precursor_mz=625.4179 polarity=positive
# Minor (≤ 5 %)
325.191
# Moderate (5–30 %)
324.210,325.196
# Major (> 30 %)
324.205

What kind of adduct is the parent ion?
[2M+Na]+
From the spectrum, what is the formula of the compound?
C18H27N3O
Molecular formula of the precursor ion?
C36H54N6NaO2+
MS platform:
Bruker timsTOF Pro 2
Collision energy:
20 eV
